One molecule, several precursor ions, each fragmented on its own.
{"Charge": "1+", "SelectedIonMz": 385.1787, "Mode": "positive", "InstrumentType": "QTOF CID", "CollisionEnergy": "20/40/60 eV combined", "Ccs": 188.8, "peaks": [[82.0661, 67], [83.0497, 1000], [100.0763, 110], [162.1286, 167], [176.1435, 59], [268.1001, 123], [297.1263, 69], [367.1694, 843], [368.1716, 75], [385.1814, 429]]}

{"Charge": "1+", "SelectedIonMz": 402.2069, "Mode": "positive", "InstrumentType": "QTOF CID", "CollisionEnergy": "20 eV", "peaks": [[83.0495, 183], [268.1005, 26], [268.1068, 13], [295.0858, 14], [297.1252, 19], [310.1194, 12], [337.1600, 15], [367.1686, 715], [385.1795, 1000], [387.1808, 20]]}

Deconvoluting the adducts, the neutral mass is 384.1714 from 385.1787 as [M+H]+; 384.1731 from 402.2069 as [M+NH4]+.
Which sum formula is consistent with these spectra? C18H28N2O5S
Fragment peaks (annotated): from the [M+H]+ precursor, 367.1694 C18H27N2O4S+, 268.1001 C13H18NO3S+, 162.1286 C11H16N+, 100.0763 C5H10NO+, 83.0497 C5H7O+
Molecular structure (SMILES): CCN(CC)S(=O)(=O)c1ccc(CCC(=O)NCC2(O)CCOC2)cc1
